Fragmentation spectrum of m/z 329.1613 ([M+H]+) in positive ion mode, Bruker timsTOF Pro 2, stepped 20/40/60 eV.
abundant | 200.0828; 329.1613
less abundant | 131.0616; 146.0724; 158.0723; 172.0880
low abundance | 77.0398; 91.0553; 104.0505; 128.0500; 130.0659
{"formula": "C17H20N4O3", "smiles": "O=C(O)C1CCCN(C(=O)CCc2nncn2-c2ccccc2)C1"}
